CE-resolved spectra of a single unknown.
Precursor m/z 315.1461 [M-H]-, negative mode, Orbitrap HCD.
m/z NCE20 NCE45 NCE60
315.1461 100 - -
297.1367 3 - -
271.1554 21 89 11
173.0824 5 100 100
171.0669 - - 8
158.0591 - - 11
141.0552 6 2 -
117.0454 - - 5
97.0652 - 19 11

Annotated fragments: 271.1554 C15H19N4O-; 158.0591 C8H6N4-
What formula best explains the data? C16H20N4O3
Structure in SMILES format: Cn1cnnc1-c1cccc(NC(=O)CC(C)(C)CC(=O)O)c1
